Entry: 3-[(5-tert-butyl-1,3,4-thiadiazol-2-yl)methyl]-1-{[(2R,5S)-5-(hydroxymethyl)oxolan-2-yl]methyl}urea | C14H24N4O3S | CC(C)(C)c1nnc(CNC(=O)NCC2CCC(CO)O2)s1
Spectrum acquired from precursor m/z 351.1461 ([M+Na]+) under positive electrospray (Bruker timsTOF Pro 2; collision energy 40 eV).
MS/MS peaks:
strong (>30%): 351.144 [C14H24N4NaO3S+] 154.084 [C6H13NNaO2+]
medium (5-30%): 180.062 [C7H11NNaO3+] 209.089 [C8H14N2NaO3+] 194.074 204.094
weak (<5%): 156.089 [C7H12N2O2+]
CCS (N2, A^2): 179.4
